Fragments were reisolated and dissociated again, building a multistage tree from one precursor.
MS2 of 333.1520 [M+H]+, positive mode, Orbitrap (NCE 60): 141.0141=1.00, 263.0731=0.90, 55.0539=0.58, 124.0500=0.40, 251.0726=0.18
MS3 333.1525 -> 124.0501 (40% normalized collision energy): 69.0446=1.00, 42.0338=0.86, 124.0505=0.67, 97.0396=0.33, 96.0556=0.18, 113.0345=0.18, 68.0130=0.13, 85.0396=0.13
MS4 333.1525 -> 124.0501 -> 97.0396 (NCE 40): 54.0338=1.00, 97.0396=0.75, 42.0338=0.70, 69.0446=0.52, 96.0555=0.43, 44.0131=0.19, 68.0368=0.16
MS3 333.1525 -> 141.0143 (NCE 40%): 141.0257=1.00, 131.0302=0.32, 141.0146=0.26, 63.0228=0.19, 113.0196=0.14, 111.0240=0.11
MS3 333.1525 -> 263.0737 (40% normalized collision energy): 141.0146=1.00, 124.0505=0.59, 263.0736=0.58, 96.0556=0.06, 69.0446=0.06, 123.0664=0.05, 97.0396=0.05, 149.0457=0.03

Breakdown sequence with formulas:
C17H19F2N4O+ -(C12H13F2N)-> C5H6N3O+ -(CHN)-> C4H5N2O+
C17H19F2N4O+ -(C10H16N4)-> C7H3F2O+
C17H19F2N4O+ -(C5H10)-> C12H9F2N4O+
{"formula": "C17H18F2N4O", "smiles": "O=C(Nc1cnc(N2CCCCCC2)nc1)c1cc(F)ccc1F", "name": "N-[2-(AZEPAN-1-YL)PYRIMIDIN-5-YL]-2,5-DIFLUOROBENZAMIDE"}
